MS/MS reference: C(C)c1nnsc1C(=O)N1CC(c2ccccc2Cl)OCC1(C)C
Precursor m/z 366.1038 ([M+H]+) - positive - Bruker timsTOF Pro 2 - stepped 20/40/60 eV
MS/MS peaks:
S (>30%)	162.0109 [C9H5ClN+] / 180.0216 [C9H7ClNO+] / 366.1046 [C17H21ClN3O2S+]
M (5-30%)	115.0332 [C4H7N2S+] / 127.0422 / 145.0528
W (<5%)	126.0346 / 154.0410 [C8H9ClN+]
